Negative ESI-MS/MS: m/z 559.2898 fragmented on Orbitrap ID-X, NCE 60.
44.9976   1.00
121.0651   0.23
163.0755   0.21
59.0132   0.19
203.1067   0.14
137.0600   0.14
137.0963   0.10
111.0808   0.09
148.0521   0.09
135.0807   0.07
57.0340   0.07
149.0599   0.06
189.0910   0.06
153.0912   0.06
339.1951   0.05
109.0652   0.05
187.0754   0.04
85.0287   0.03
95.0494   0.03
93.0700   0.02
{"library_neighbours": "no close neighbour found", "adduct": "[M+HCOO]-", "candidate_formulas": "C31H43FO3S (-0.2 ppm), C18H39F5N6O5 (+2.7 ppm), C30H42O7 (-2.8 ppm); 87 CHNOPSFCl formulas within 5 ppm", "formula": "C30H42O7", "rdbe": "10", "np_class": "Terpenoids / Triterpenoids / Cucurbitane triterpenoids", "groups": "ketone, alcohol, steroid-type tetracycle", "name": "Cucurbitacin I", "smiles": "CC(C)(O)C=CC(=O)C(C)(O)C1C(O)CC2(C)C3CC=C4C(C=C(O)C(=O)C4(C)C)C3(C)C(=O)CC12C", "main_family": "Cucurbitaceae"}
